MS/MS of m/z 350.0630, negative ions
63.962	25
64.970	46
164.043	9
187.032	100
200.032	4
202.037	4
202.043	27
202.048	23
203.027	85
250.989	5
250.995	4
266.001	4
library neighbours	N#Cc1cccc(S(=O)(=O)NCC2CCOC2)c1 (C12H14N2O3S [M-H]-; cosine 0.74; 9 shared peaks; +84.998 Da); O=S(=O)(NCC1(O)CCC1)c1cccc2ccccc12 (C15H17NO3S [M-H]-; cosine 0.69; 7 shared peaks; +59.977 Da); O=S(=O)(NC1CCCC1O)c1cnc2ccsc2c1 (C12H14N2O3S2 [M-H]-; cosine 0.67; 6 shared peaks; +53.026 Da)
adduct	[M-H]-
candidate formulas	C17H18ClNO3S (+1.9 ppm), C10H17F3NO7P (+2.3 ppm), C10H15ClFN7O2S (+6.3 ppm); 108 CHNOPSFCl formulas within 10 ppm
formula	C17H18ClNO3S
fragments	250.995 C12H8ClO2S-; 187.032 C12H8Cl-; 64.970 HO2S-; 63.962 O2S-
groups	sulfonamide; benzene ring; aryl chloride
smiles	O=S(=O)(NCC1CCCO1)c1ccc(-c2ccc(Cl)cc2)cc1
instrument	Bruker timsTOF Pro 2
collision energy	60 eV
ccs	189.0
